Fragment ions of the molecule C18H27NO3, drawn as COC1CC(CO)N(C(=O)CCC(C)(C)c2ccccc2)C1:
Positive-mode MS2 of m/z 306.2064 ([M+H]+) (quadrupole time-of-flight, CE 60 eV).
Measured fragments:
77.039 100 C6H5+
82.065 27 C5H8N+
91.054 20
100.076 10 C5H10NO+
105.034 81
114.092 7 C6H12NO+
129.071 7 C10H9+
142.078 12 C11H10+
CCS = 168.7
